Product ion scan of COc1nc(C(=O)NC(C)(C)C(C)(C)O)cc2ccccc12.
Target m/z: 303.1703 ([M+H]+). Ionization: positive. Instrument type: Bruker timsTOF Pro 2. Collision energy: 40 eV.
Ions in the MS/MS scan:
83.0859/4 <C6H11+>
143.0373/17 <C9H5NO+>
158.0610/100 <C10H8NO+>
176.0719/9
186.0561/15 <C11H8NO2+>
Collision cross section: 171.1
